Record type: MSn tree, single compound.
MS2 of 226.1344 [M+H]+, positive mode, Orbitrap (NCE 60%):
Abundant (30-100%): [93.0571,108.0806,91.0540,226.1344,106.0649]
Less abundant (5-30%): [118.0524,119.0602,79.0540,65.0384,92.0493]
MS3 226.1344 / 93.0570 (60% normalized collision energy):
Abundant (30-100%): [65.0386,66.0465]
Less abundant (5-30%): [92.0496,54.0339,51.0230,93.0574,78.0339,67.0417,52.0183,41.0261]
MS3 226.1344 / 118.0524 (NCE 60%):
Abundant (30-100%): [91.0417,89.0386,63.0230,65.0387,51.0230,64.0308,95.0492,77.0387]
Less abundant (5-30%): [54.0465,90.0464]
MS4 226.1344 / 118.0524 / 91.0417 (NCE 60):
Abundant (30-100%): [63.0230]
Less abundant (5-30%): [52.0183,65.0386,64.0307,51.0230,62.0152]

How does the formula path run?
C14H16N3+, minus C8H9N2 gives C6H7N+
C14H16N3+, minus C7H10N gives C7H6N2+, minus CHN gives C6H5N+
formula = C14H15N3
smiles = Cc1cc(C2CC2)nc(Nc2ccccc2)n1
name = Cyprodinil
